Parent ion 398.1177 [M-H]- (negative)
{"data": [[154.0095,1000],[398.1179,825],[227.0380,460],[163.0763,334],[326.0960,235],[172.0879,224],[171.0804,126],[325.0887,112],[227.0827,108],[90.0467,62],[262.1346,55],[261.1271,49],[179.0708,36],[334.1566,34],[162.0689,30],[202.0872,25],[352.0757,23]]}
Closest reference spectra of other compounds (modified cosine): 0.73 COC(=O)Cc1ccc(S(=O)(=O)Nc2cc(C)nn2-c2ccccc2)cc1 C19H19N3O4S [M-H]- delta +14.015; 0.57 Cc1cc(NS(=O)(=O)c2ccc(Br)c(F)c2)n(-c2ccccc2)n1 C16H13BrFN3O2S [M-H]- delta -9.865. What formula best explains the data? C20H21N3O4S. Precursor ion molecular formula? C20H20N3O4S-. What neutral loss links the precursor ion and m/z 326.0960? C3H4O2. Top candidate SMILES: CCOC(=O)Cc1cccc(S(=O)(=O)Nc2cc(C)nn2-c2ccccc2)c1. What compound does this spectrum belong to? ethyl 2-{3-[(3-methyl-1-phenyl-1H-pyrazol-5-yl)sulfamoyl]phenyl}acetate. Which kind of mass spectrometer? Bruker timsTOF Pro 2. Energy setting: 40 eV. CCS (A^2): 190.3.
